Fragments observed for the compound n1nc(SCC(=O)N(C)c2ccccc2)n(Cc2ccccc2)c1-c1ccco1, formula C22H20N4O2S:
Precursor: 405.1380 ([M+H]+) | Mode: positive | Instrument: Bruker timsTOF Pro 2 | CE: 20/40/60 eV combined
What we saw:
m/z;Intensität
91.0545;1.00
270.0700;0.03
298.0651;0.37
300.0632;0.03
405.1385;0.23
Ion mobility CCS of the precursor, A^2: 196.1
